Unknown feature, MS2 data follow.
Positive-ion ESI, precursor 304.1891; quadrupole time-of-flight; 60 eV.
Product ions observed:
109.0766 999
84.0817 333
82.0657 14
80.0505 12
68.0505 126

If [M+H]+ is correct, the neutral compound is 304.1891 - 1.0073 = 303.1818 Da.
Formula: C14H21N7O, +3.5 ppm, RDBE 8 (one of 15 candidates at 10 ppm).
Peak-by-peak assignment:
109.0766 C6H9N2+, loss of C8H13N5O
84.0817 C5H10N+, loss of C9H12N6O; tetrahydropyridinium (piperidine type)
68.0505 C4H6N+, loss of C10H16N6O
Fragment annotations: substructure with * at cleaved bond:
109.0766 *Cc1c(C)n[nH]c1C
84.0817 *C1CCCN(*)C1
Hence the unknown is Cc1n[nH]c(C)c1CN1CCCC(n2cnc(C(N)=O)n2)C1, corresponding to C14H21N7O.
A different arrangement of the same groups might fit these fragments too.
